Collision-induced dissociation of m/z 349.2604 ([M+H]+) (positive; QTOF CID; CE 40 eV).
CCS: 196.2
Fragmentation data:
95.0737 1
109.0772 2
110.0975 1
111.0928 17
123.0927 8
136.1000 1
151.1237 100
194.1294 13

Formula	C19H32N4O2
Smiles	CCOC1CC(NC(=O)NC(CC)c2c(C)nn(C)c2C)C12CCC2
